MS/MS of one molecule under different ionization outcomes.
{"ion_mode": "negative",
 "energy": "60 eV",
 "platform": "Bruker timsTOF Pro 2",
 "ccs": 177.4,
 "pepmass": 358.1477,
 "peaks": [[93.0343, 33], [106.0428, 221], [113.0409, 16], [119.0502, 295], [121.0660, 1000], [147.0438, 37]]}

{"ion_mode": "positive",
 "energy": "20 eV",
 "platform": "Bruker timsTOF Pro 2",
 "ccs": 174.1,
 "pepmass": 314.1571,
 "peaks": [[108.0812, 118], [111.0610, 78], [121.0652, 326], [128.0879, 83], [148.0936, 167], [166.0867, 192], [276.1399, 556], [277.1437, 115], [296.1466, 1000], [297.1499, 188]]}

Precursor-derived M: 313.1495 from 358.1477 as [M+HCOO]-, 313.1498 from 314.1571 as [M+H]+.
Q: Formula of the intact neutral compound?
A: C16H21F2NO3
Q: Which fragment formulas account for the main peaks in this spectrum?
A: from the [M+H]+ precursor, 296.1466 C16H20F2NO2+, 276.1399 C16H19FNO2+, 166.0867 C9H12NO2+, 148.0936 C7H12F2N+, 121.0652 C8H9O+
Q: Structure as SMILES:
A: CC(C(=O)NCC1(O)CCC(F)(F)CC1)c1cccc(O)c1
